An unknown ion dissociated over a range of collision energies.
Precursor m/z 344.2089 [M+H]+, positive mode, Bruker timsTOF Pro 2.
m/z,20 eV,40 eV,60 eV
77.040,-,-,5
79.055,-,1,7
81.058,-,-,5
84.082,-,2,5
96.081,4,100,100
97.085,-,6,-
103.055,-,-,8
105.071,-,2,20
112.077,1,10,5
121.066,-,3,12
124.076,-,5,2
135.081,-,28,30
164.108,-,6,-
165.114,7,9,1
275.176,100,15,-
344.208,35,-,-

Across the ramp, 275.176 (C16H23N2O2+) is the base peak at the low end and 96.081 (C6H10N+) at the high end.
Q: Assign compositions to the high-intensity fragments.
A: 275.176 C16H23N2O2+; 135.081 C9H11O+; 121.066 C8H9O+; 105.071 C8H9+; 96.081 C6H10N+
Q: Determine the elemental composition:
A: C18H25N5O2
Q: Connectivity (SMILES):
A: COc1ccc(CCNC(=O)CN2CCCC2Cn2cncn2)cc1
Q: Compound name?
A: N-[2-(4-methoxyphenyl)ethyl]-2-{2-[(1H-1,2,4-triazol-1-yl)methyl]pyrrolidin-1-yl}acetamide
